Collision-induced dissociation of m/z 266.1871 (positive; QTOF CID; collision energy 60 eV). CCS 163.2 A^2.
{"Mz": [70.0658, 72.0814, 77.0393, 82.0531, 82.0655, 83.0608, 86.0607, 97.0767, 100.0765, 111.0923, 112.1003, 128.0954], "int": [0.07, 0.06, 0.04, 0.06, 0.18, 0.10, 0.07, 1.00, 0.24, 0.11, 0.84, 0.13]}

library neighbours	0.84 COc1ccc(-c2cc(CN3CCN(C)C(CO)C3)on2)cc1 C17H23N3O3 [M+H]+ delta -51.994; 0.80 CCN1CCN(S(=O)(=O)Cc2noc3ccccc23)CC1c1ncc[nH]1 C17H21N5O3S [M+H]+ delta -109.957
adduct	[M+H]+
formula	C14H23N3O2
fragments	128.0954 C6H12N2O+, 112.1003 C6H12N2+, 111.0923 C6H11N2+, 100.0765 C5H10NO+, 97.0767 C5H9N2+, 83.0608 C4H7N2+, 82.0655 C5H8N+, 70.0658 C4H8N+
smiles	CN1CCN(Cc2noc3c2CCCC3)CC1CO
